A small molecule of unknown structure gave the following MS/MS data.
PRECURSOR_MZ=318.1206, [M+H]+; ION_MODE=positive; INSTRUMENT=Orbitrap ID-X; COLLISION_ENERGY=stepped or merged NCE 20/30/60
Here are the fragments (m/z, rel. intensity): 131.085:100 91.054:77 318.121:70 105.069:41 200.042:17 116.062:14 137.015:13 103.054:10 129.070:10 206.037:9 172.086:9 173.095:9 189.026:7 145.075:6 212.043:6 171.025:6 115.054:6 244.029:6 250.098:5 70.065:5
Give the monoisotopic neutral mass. 317.1140. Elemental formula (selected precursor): C17H15F3N3+. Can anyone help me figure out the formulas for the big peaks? 200.042 C8H5F3N3+; 173.095 C10H11N3+; 172.086 C10H10N3+; 131.085 C10H11+; 129.070 C10H9+; 105.069 C8H9+; 103.054 C8H7+; 91.054 C7H7+. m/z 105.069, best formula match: C8H9+. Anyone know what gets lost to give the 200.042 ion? C9H10. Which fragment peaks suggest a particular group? 91.054 = benzyl/tropylium. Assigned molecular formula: C17H14F3N3. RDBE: 11. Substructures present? aniline nitrogen; nitrile; benzene ring; pyridine; trifluoromethyl. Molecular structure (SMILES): C1Cc2ccccc2C(C)N1c1ccc(C(F)(F)F)c(C#N)n1.
